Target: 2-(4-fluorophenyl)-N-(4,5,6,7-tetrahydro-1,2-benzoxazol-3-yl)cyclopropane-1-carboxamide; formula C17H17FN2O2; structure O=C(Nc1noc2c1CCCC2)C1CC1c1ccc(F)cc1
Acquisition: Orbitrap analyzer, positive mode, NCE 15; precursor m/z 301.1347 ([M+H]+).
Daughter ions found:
strong (>30%): 139.0866 [C7H11N2O+] 301.1350 [C17H18FN2O2+]
medium (5-30%): 163.0554 [C10H8FO+]
weak (<5%): 109.0448 [C7H6F+] 135.0606 [C9H8F+] 180.0821 [C10H11FNO+] 218.0977 256.1134
